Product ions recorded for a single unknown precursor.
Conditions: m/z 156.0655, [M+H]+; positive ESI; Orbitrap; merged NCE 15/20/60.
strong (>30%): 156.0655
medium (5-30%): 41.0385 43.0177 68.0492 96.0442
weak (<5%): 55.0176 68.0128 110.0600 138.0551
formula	C7H9NO3
groups	carboxylic acid
smiles	CCc1nc(C(=O)O)c(C)o1
